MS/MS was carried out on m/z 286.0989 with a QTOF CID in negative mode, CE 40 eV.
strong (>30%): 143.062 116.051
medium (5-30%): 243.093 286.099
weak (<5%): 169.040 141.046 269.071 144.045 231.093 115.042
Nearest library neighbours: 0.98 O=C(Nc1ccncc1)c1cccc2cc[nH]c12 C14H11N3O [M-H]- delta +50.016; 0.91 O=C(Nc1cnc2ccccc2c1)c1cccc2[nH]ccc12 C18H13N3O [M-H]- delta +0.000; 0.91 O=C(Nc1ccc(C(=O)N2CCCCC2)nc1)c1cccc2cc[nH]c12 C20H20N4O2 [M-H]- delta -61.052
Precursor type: [M-H]-
Give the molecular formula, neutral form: C18H13N3O
Annotate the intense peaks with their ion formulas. 143.062 C9H7N2-; 116.051 C8H6N-
Can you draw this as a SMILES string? O=C(Nc1cnc2ccccc2c1)c1cccc2cc[nH]c12
